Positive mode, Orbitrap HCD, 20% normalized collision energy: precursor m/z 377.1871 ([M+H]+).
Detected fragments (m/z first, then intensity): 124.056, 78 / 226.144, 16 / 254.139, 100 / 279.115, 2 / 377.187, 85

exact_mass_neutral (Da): 376.1798
Precursor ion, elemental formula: C20H26FN2O4+
Fragment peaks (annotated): 254.139 C13H20NO4+; 226.144 C12H20NO3+; 124.056 C7H7FN+
Label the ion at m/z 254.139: C13H20NO4+
Precursor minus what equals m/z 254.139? C7H6FN
Based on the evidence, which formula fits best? C20H25FN2O4
DBE: 9
Annotated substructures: amide, lactam, benzene ring, aryl fluoride
Annotated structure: O=C(C1CC(=O)N(c2ccc(F)cc2)C1)N1CCOCC2(CCOCC2)C1
